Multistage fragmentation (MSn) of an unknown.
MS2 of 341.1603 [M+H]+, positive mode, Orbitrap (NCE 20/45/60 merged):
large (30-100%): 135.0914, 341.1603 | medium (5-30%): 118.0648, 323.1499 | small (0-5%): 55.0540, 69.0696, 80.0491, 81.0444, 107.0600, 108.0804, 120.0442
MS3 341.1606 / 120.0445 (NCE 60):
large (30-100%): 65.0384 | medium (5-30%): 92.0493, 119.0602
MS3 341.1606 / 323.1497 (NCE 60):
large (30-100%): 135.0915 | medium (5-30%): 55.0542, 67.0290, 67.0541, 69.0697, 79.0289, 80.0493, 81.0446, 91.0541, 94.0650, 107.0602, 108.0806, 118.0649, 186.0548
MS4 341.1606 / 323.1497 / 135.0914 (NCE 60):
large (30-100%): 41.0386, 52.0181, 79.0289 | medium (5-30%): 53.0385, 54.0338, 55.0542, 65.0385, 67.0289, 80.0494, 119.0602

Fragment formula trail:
C18H21N4O3+, minus C11H15N3O2 gives C7H6NO+
C18H21N4O3+, minus H2O gives C18H19N4O2+
So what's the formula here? C18H20N4O3. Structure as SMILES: COC(=O)c1ccc(NC(=O)c2cc(N3CCCCC3)ncn2)cc1.
